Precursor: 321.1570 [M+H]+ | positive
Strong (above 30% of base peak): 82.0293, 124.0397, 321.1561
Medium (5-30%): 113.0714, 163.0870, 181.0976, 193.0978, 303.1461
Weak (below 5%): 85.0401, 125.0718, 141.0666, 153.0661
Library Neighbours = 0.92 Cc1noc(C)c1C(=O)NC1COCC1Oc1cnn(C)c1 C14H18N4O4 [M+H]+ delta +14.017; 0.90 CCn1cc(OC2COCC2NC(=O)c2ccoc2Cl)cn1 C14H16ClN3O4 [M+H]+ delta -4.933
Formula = C15H20N4O4
Fragments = 303.1461 C15H19N4O3+, 193.0978 C10H13N2O2+, 181.0976 C9H13N2O2+, 163.0870 C9H11N2O+, 125.0718 C6H9N2O+, 124.0397 C6H6NO2+, 113.0714 C5H9N2O+, 82.0293 C4H4NO+
Smiles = CCn1cc(OC2COCC2NC(=O)c2c(C)noc2C)cn1
Instrument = Bruker timsTOF Pro 2
Collision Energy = stepped 20/40/60 eV
Ccs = 173.9
